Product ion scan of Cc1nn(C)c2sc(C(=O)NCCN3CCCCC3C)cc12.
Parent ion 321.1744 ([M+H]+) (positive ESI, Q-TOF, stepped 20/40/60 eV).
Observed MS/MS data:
peak_mz, Rel. Int., Ion
110.0064, 15, 
151.0333, 3, C7H7N2S+
179.0283, 82, C8H7N2OS+
222.0708, 100, C10H12N3OS+
321.1750, 66, C16H25N4OS+
Collision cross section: 180.9
